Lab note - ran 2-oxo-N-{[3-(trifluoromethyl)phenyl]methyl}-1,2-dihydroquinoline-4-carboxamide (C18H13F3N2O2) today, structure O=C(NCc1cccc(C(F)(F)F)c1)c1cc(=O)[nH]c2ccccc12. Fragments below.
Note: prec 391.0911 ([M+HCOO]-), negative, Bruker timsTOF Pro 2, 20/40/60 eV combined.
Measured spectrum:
m=116.0493;h=6 m=144.0449;h=47 m=145.0522;h=2 m=200.0323;h=2 m=345.0873;h=100 m=346.0773;h=3 m=346.0864;h=17 m=346.0991;h=2
Collision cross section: 186.9
